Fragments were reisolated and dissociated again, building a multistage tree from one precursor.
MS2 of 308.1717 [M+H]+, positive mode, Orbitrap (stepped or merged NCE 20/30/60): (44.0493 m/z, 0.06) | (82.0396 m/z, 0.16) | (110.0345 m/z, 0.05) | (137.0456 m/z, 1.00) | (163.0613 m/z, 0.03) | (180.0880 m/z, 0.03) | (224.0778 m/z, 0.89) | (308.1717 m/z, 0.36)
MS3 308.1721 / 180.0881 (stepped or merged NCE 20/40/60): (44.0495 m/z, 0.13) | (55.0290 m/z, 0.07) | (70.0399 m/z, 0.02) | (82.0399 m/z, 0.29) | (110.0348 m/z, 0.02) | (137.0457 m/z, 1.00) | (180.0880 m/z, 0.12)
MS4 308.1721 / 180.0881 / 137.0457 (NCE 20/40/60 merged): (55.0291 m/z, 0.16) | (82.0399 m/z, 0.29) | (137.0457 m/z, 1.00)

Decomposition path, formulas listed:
C14H22N5O3+, minus C7H12O2 gives C7H10N5O+, minus C2H5N gives C5H5N4O+
{"formula": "C14H21N5O3", "smiles": "O=c1[nH]ccn2c(C(C)NC(=O)OC(C)CC(C)C)nnc12"}
